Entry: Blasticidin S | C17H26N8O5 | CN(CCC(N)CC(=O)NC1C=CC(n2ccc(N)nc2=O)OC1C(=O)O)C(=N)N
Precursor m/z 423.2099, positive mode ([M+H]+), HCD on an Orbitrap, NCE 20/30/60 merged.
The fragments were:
s [>30%]: 74.0710 [C2H8N3+] 81.0332 [C5H5O+] 112.0867 [C5H10N3+] 163.1116 222.0762 [C11H12NO4+] 312.1664 [C13H22N5O4+] 345.1688
m [5-30%]: 124.0391 [C6H6NO2+] 154.0974 [C7H12N3O+] 171.1239 [C7H15N4O+] 295.1400 [C13H19N4O4+]
